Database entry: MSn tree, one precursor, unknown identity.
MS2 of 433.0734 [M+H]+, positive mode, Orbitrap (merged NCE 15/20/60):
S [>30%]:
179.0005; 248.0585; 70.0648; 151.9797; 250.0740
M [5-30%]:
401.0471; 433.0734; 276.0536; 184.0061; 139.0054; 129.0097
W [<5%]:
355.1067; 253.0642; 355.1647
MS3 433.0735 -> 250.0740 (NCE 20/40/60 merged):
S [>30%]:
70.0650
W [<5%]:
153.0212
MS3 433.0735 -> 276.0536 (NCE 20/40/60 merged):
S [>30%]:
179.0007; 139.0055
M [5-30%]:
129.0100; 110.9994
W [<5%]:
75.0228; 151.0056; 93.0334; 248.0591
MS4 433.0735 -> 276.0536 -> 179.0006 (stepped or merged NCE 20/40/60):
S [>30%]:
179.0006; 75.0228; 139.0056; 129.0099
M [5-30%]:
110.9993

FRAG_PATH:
C19H18ClN4O4S+ -(C7H5NO3S)-> C12H13ClN3O+
C19H18ClN4O4S+ -(C6H7NO2S)-> C13H11ClN3O2+ -(C5H7NO)-> C8H4ClN2O+
FORMULA	C19H17ClN4O4S
NAME	METHYL 3-({2-[3-(3-CHLOROPHENYL)-1,2,4-OXADIAZOL-5-YL]PYRROLIDINE-1-CARBONYL}AMINO)THIOPHENE-2-CARBOXYLATE
SMILES	COC(=O)c1sccc1NC(=O)N1CCCC1c1nc(-c2cccc(Cl)c2)no1
